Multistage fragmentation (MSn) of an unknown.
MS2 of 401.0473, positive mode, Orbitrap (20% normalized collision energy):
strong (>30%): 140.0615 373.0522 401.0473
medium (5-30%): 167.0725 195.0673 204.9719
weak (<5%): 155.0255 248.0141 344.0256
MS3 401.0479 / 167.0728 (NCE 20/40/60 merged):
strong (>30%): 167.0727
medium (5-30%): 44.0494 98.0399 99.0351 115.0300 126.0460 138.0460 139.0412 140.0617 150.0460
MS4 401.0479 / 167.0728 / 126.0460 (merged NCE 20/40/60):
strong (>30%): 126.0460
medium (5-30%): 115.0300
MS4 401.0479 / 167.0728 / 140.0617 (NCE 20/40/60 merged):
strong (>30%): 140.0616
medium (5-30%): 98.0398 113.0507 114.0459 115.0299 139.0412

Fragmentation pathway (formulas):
C15H15ClFN4O4S+, minus C8H7ClO4S gives C7H8FN4+, minus C2H3N gives C5H5FN3+
C15H15ClFN4O4S+, minus C8H7ClO4S gives C7H8FN4+, minus CHN gives C6H7FN3+
{"adduct": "[M+H]+", "formula": "C15H14ClFN4O4S", "smiles": "COc1ccc(S(=O)(=O)N2CCN(c3ncc(F)cn3)C(=O)C2)cc1Cl"}
